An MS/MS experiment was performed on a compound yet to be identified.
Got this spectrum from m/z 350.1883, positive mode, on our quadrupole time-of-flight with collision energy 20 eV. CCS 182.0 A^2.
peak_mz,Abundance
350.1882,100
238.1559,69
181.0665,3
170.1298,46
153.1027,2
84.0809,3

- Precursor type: [M+H]+
- Identify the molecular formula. C18H24FN3O3
- Connectivity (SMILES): c1cc(OCCCC(=O)N2CCC(N3CCNC3=O)CC2)ccc1F
